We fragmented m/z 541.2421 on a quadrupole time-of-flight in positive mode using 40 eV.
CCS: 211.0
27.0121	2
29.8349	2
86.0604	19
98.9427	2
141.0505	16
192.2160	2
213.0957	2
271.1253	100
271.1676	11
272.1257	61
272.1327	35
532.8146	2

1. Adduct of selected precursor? [2M+H]+
2. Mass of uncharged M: 270.1180
3. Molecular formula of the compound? C13H16F2N2O2
4. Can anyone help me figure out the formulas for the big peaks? 271.1253 C13H17F2N2O2+; 141.0505 C8H7F2+; 86.0604 C4H8NO+
5. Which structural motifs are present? amide, alcohol, secondary amine, benzene ring, pyrrolidine, aryl fluoride
6. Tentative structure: CC(NC(=O)C1CC(O)CN1)c1ccc(F)c(F)c1
